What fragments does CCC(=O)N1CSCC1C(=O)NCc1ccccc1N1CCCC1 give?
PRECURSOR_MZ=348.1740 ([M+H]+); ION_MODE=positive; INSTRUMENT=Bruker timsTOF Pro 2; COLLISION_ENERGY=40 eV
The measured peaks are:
(88.0218, 170) [C3H6NS+]; (91.0547, 22) [C7H7+]; (98.0968, 89) [C6H12N+]; (118.0654, 55) [C8H8N+]; (144.0483, 38) [C6H10NOS+]; (148.1126, 63) [C10H14N+]; (158.0972, 25) [C11H12N+]; (160.1127, 1000) [C11H14N+]
